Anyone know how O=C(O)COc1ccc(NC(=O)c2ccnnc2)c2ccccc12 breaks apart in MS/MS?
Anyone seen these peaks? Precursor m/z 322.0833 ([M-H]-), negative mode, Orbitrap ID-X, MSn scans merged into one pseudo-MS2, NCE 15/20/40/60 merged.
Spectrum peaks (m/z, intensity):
41.9984[67] "CNO-" | 50.0035[69] | 79.0302[79] "C4H3N2-" | 122.0358[35] "C5H4N3O-" | 128.0506[488] "C9H6N-" | 156.0456[102] "C10H6NO-" | 184.0403[999] "C11H6NO2-" | 198.0560[49] "C12H8NO2-" | 263.0697[929] | 264.0777[127] "C15H10N3O2-" | 278.0932[357] "C16H12N3O2-" | 322.0832[98] "C17H12N3O4-"
